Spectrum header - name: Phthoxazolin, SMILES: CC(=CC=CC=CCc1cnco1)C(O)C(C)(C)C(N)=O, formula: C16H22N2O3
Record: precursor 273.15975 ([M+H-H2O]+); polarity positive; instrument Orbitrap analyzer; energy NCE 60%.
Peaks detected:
strong (>30%): 131.08528 91.05393 82.02842 67.05396
medium (5-30%): 145.10097 143.07274 133.10083 129.06957 128.06172 119.08532 117.06963 116.06186 115.05399 105.06953 95.08521 93.06960 80.04912 79.05393 58.06490 53.03839
